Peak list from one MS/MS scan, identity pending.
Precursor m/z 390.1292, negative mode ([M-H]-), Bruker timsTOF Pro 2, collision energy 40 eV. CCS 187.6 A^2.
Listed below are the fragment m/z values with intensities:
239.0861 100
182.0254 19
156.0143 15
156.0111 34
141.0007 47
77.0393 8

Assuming [M-H]-, what neutral mass results? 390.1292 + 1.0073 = 391.1365 Da.
Exam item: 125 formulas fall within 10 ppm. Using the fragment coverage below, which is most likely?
C11H18FN9O6 +0.2 ppm, 100%
C19H22FN3O3S -0.3 ppm, 100%
C16H20F3N3O5 +2.5 ppm, 100%
C22H21N3O2S +2.6 ppm, 100%
Tie-break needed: C19H22FN3O3S = C11H18FN9O6 on fragment coverage. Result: C19H22FN3O3S (-0.3 ppm, RDBE 10).
Fragment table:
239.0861 C11H15N2O2S-, loss of C8H6FNO
141.0007 C6H5O2S-, loss of C13H16FN3O
77.0393 C6H5-, loss of C13H16FN3O3S
Proposed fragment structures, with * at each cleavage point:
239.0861 *N1CCCN(S(=O)(=O)c2ccccc2)CC1
141.0007 *S(=O)(=O)c1ccccc1
77.0393 *c1ccccc1
Verdict: 4-(benzenesulfonyl)-N-[(4-fluorophenyl)methyl]-1,4-diazepane-1-carboxamide, formula C19H22FN3O3S, SMILES O=C(NCc1ccc(F)cc1)N1CCCN(S(=O)(=O)c2ccccc2)CC1.
